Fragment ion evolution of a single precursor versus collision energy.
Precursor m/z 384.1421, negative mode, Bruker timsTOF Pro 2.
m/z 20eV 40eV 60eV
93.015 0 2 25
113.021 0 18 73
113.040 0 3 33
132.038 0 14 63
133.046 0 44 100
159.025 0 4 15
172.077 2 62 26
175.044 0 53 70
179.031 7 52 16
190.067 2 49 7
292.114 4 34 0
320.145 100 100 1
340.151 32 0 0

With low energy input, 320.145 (C21H19FNO-) is the prominent product ion; with high energy input, 133.046 (C9H6F-) is.
1. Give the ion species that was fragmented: [M-H]-
2. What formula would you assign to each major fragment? 340.151 C21H20F2NO-; 320.145 C21H19FNO-; 292.114 C19H15FNO-; 179.031 C10H5F2O-; 175.044 C10H6FNO-; 172.077 C11H10NO-; 159.025 C10H4FO-; 133.046 C9H6F-
3. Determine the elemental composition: C22H21F2NO3
4. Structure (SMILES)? O=C(C1CC1c1cccc(F)c1F)N1CCC(C(=O)O)(c2ccccc2)CC1
